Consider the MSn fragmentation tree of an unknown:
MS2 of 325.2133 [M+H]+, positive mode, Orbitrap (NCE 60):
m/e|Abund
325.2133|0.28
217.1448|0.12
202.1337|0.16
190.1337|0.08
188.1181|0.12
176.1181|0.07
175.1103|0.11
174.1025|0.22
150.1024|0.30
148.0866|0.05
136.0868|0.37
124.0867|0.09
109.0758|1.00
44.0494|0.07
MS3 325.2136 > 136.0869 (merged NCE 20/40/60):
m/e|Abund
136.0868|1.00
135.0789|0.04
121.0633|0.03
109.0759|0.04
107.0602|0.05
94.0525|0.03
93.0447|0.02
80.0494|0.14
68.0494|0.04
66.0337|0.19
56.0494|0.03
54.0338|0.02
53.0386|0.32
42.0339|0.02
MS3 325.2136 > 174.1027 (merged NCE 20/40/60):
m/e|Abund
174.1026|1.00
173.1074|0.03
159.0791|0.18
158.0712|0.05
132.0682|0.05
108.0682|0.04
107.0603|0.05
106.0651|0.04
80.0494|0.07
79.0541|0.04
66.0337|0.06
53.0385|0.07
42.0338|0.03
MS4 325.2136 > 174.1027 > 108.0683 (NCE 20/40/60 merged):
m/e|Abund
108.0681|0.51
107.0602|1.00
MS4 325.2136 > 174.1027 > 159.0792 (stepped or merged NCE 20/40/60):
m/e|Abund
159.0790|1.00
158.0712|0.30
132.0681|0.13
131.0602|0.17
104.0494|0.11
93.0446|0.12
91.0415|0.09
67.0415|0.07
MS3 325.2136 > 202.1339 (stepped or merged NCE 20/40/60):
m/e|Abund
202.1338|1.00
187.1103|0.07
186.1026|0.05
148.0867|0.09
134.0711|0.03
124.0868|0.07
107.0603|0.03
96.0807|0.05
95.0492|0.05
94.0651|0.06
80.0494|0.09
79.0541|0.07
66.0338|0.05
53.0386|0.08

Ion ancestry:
C18H25N6+ -(C11H15N3)-> C7H10N3+
C18H25N6+ -(C8H13N3)-> C10H12N3+ -(C4H4N)-> C6H8N2+
C18H25N6+ -(C8H13N3)-> C10H12N3+ -(CH3)-> C9H9N3+
C18H25N6+ -(C6H9N3)-> C12H16N3+
formula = C18H24N6
smiles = CCc1cc(N2CC3CN(c4ncnc(C)c4C)CC3C2)ncn1
